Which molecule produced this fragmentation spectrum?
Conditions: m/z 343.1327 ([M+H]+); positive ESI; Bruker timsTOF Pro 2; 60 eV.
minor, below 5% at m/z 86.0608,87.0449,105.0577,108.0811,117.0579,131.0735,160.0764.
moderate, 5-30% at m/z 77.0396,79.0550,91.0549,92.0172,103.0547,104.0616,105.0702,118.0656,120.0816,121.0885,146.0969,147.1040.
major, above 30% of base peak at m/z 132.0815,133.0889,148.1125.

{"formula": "C15H22N2O5S", "groups": "carboxylic acid; amide; sulfonamide; benzene ring", "smiles": "CC(NC(=O)C(C)(C)C(=O)O)c1ccc(S(=O)(=O)N(C)C)cc1"}
